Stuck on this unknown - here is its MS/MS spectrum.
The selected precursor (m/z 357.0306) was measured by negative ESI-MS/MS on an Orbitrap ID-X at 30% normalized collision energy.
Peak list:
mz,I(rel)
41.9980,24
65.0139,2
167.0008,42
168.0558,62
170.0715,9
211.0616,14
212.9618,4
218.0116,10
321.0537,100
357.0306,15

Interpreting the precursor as [M-H]- gives M = 357.0306 + 1.0073, i.e. 358.0379 Da.
Considering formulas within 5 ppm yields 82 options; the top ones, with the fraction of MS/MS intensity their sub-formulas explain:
C15H8ClFN6O2 -0.7 ppm, 99%
C16H12ClN4O2P -2.1 ppm, 100%
C17H12Cl2N4O -2.6 ppm, 100%
Parsimony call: C17H12Cl2N4O (-2.6 ppm, RDBE 13) beats C16H12ClN4O2P, which covers the fragments equally but needs more heteroatom kinds.
Identify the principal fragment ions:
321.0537 C17H10ClN4O-, loss of hydrogen chloride (ClH)
212.9618 C8H3Cl2N2O-, loss of C9H8N2
211.0616 C11H7N4O-, loss of C6H4Cl2
170.0715 C10H8N3-, loss of C7H3Cl2NO
168.0558 C10H6N3-, loss of C7H5Cl2NO
41.9980 CNO-, loss of C16H11Cl2N3; cyanate
Output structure O=C(NN=Cc1cn[nH]c1-c1ccccc1)c1ccc(Cl)cc1Cl, formula C17H12Cl2N4O.
